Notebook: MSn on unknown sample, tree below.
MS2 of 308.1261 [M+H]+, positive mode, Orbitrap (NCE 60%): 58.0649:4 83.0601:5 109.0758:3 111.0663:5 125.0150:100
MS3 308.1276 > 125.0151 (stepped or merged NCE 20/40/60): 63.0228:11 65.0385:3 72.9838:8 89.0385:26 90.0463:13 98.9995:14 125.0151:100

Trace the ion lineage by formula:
C14H19ClN5O+ -(C7H13N5O)-> C7H6Cl+
Q: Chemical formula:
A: C14H18ClN5O
Q: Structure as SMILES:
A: CC(Cc1ccccc1Cl)C(=O)NC(C)(C)c1nn[nH]n1
